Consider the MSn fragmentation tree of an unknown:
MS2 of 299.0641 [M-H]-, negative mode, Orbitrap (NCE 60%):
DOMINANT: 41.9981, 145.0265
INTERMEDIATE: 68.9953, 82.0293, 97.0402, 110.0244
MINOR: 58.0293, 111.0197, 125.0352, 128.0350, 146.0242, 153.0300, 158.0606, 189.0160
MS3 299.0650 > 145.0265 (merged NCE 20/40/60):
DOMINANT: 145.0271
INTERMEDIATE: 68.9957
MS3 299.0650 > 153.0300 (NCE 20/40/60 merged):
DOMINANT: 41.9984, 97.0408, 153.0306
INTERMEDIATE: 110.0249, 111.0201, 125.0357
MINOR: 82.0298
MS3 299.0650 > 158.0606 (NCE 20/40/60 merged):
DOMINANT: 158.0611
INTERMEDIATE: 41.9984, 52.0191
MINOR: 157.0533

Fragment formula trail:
C13H10F3N2O3- -(C6H6N2O3)-> C7H4F3-
C13H10F3N2O3- -(C7H5F3)-> C6H5N2O3-
C13H10F3N2O3- -(C3H2F3NO2)-> C10H8NO-
FORMULA: C13H11F3N2O3
SMILES: O=C1CCC(NC(=O)c2ccccc2C(F)(F)F)C(=O)N1
